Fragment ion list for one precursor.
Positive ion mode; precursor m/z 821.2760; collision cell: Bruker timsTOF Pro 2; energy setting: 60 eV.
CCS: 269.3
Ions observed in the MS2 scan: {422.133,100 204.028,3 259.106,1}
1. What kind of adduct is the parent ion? [2M+Na]+
2. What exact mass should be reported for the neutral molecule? 399.1430
3. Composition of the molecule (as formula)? C20H21N3O6
4. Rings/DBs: 12
5. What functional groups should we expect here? amide; nitro; benzene ring
6. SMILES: CCN(CC(=O)Nc1ccc2c(c1)OCCO2)C(=O)Cc1ccccc1[N+](=O)[O-]
